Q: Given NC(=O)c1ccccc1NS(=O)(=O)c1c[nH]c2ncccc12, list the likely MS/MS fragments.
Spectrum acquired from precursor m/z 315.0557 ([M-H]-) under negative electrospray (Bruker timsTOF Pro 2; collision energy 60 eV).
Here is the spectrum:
tall: 115.0301 [C7H3N2-]	116.0379 [C7H4N2-]	117.0459 [C7H5N2-]
medium: 79.9578 [O3S-]	132.0331
CCS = 167.4
